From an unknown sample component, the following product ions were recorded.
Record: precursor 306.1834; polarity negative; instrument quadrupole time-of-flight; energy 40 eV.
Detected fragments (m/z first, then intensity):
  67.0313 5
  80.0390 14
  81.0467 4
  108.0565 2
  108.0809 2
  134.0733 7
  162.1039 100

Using [M-H]-, the arithmetic 306.1834 + 1.0073 gives 307.1907 Da for M.
Taking C16H25N3O3 from the 15 candidates at 10 ppm (+3.5 ppm error, RDBE 6).
MS2 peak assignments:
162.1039 C9H12N3-, loss of C7H12O3
134.0733 C7H8N3-, loss of C9H16O3
81.0467 C4H5N2-, loss of C12H19NO3
80.0390 C4H4N2-, loss of C12H20NO3
67.0313 C3H3N2-, loss of C13H21NO3
This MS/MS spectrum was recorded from COCC1(C(=O)O)CCCN1Cc1ccnn1C1CCCC1, which has the formula C16H25N3O3.
